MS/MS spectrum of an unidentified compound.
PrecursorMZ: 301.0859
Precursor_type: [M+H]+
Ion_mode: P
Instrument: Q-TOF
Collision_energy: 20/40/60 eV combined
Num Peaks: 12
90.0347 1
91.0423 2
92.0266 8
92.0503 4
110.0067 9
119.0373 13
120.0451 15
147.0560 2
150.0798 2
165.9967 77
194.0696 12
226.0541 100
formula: C12H16N2O5S
smiles: CCCS(=O)(=O)Nc1ccccc1C(=O)NCC(=O)O
